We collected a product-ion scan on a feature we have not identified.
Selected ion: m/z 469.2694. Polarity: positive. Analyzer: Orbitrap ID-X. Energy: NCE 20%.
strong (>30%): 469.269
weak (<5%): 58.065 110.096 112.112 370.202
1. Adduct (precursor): [M+H]+
2. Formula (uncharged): C27H36N2O5
3. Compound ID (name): I-CBP112
4. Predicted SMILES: CCC(=O)N1CCOc2c(cc(-c3ccc(OC)c(OC)c3)cc2OCC2CCCN(C)C2)C1
